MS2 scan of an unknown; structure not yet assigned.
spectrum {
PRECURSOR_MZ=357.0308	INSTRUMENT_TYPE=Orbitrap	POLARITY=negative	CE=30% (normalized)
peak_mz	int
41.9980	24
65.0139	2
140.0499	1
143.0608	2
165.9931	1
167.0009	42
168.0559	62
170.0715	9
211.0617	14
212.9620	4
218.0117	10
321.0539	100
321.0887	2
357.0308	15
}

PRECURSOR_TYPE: [M-H]-
Provide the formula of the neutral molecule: C17H12Cl2N4O
Proposed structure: O=C(NN=Cc1cn[nH]c1-c1ccccc1)c1ccc(Cl)cc1Cl
What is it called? 2,4-dichloro-N'-[(3-phenyl-1H-pyrazol-4-yl)methylene]benzohydrazide
